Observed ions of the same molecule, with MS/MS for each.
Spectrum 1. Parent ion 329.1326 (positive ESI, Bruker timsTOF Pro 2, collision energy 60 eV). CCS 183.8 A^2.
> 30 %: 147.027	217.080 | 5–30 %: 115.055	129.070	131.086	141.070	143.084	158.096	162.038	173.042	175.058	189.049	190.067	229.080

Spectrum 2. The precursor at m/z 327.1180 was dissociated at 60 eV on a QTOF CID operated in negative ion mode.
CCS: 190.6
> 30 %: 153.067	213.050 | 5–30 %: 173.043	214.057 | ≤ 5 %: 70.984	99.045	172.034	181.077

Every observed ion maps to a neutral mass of 328.1253 from 329.1326 as [M+H]+, 328.1253 from 327.1180 as [M-H]-.
Formula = C18H20N2O2S
Fragments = from the [M-H]- precursor, 214.057 C12H10N2S-; 213.050 C12H9N2S-; 99.045 C5H7O2-
Smiles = O=C(Nc1nc(-c2ccc3c(c2)CCC3)cs1)C1CCCOC1
